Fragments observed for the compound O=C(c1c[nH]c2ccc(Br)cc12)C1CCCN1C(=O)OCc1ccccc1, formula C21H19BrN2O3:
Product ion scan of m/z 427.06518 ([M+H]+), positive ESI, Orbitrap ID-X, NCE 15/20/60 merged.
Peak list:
major [30-100%]: 70.06492 [C4H8N+]; 91.05396 [C7H7+]
moderate [5-30%]: 383.07486 [C20H20BrN2O+]; 160.11197 [C11H14N+]; 114.05474 [C5H8NO2+]; 286.02280; 365.06392
